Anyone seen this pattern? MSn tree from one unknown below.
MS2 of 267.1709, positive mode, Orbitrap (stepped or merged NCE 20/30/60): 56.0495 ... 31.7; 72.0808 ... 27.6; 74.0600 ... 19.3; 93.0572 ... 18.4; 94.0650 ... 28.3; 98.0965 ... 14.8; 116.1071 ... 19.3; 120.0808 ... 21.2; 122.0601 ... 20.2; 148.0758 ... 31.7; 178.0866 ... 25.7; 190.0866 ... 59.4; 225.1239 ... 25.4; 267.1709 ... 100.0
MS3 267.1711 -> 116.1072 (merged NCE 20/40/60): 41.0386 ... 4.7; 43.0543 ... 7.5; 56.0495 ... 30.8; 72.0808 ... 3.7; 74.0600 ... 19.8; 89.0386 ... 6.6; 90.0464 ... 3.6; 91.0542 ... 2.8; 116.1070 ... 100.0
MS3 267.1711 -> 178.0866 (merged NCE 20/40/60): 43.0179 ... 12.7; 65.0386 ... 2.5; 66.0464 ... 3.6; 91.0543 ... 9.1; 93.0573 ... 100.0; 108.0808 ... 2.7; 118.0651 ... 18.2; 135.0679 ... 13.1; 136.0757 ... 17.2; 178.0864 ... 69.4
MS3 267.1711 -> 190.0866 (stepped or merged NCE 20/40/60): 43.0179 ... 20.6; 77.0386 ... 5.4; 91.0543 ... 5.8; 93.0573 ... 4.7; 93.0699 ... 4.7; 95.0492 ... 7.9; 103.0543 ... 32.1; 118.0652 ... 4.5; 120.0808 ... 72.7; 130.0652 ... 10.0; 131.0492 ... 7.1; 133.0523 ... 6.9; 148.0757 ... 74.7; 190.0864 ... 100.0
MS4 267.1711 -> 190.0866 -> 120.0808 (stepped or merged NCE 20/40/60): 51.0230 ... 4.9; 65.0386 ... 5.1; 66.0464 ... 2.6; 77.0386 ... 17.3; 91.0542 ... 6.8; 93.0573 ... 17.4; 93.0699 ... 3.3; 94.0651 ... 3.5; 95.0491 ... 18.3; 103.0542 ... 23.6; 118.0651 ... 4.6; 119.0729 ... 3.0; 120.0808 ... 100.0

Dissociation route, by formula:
C14H23N2O3+ -(C8H9NO2)-> C6H14NO+
C14H23N2O3+ -(C4H11NO)-> C10H12NO2+
C14H23N2O3+ -(C3H11NO)-> C11H12NO2+ -(C3H2O2)-> C8H10N+
Q: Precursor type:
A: [M+H]+
Q: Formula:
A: C14H22N2O3
Q: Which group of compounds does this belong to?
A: Benzene and substituted derivatives / Anilides
Q: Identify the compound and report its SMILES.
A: CC(=O)Nc1ccc(OCC(O)CNC(C)C)cc1
Q: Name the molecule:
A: practolol
